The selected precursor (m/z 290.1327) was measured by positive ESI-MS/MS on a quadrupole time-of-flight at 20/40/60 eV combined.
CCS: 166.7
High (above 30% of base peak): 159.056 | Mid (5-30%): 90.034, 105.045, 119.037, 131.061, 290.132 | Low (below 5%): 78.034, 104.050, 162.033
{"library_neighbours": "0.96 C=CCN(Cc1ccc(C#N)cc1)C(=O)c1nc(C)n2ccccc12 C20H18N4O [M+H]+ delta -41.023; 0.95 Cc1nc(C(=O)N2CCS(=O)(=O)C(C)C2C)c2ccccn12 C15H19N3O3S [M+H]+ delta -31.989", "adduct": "[M+H]+", "formula": "C15H19N3OS", "fragments": "159.056 C9H7N2O+, 131.061 C8H7N2+, 78.034 C5H4N+", "groups": "amide; thioether; pyridine; imidazole", "smiles": "Cc1nc(C(=O)N2CCSC(C)(C)C2)c2ccccn12"}
